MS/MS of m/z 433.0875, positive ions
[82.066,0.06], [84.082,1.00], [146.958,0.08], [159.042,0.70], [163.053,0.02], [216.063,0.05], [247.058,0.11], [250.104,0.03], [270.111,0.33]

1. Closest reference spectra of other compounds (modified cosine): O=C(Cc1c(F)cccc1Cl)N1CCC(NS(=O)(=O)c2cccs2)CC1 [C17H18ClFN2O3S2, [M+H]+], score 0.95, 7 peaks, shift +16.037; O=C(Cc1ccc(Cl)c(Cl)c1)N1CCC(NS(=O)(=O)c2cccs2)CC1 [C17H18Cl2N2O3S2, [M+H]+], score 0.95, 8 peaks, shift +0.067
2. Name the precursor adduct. [M+H]+
3. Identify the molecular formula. C18H19F3N2O3S2
4. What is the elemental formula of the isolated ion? C18H20F3N2O3S2+
5. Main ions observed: 270.111 C14H15F3NO+, 250.104 C14H14F2NO+, 216.063 C10H9F3NO+, 84.082 C5H10N+, 82.066 C5H8N+
6. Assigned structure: O=C(Cc1cccc(C(F)(F)F)c1)N1CCC(NS(=O)(=O)c2cccs2)CC1
7. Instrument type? Bruker timsTOF Pro 2
8. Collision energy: 40 eV
9. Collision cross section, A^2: 192.2
